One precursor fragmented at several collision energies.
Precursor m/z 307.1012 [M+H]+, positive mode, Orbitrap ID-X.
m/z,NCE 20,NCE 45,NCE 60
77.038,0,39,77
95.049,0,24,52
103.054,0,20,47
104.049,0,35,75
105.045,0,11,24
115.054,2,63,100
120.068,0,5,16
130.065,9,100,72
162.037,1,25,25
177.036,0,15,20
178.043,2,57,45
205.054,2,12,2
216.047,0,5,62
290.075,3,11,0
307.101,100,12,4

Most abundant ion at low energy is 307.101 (C17H15N4S+); at high energy it is 115.054 (C9H7+).
FRAGMENTS: 290.075 C17H12N3S+; 216.047 C10H8N4S+; 205.054 C9H9N4S+; 178.043 C8H8N3S+; 177.036 C8H7N3S+; 162.037 C9H8NS+; 130.065 C9H8N+; 115.054 C9H7+
FORMULA: C17H14N4S
NAME: 3,8-diphenyl-5,6-dihydro[1,2,4]triazolo[3,4-b][1,3,4]thiadiazepine
SMILES: C1=C(c2ccccc2)Sc2nnc(-c3ccccc3)n2NC1
